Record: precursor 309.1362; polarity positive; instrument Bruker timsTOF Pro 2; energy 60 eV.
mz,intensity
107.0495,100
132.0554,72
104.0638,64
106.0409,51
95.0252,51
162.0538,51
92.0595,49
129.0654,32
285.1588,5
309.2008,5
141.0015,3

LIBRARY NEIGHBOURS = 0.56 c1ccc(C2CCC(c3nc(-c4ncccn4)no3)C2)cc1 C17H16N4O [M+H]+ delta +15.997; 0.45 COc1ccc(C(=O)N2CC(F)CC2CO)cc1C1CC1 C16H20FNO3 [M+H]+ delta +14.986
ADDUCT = [M+H]+
FORMULA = C17H16N4O2
PRECURSOR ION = C17H17N4O2+
FRAGMENTS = 107.0495 C7H7O+, 104.0638 C8H8+
SMILES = Oc1ccc(C(Cc2nc(-c3cnccn3)no2)C2CC2)cc1
NAME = 4-{1-cyclopropyl-2-[3-(pyrazin-2-yl)-1,2,4-oxadiazol-5-yl]ethyl}phenol
